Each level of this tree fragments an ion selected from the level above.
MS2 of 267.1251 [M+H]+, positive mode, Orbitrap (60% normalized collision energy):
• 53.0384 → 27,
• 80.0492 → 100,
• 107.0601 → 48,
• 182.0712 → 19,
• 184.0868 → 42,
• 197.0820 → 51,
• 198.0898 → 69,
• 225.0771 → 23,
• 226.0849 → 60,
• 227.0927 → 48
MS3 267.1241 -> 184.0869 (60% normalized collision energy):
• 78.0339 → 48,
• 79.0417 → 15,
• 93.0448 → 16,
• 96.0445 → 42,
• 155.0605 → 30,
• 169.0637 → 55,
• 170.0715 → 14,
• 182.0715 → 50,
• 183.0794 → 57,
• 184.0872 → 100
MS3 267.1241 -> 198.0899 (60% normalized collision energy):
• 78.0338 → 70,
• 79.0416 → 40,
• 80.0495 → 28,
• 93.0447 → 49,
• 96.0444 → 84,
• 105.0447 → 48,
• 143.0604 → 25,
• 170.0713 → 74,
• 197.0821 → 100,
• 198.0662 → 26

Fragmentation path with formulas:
C15H15N4O+ -(C4H5NO)-> C11H10N3+
C15H15N4O+ -(C4H5O)-> C11H10N4+
formula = C15H14N4O
class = Organonitrogen compounds / Amines
np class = Alkaloids > Nicotinic acid alkaloids > Pyridine alkaloids
name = 2-cyclopropyl-7-methyl-2,4,9,15-tetrazatricyclo[9.4.0.03,8]pentadeca-1(15),3(8),4,6,9,11,13-heptaen-10-ol
smiles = Cc1ccnc2c1NC(=O)c1cccnc1N2C1CC1
